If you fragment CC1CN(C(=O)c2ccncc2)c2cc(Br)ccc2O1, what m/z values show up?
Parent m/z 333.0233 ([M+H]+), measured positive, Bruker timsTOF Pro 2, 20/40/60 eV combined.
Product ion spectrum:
(78.035, 59); (79.042, 625); (106.029, 82); (197.955, 71); (225.103, 23); (226.995, 68); (290.978, 32); (333.024, 999)
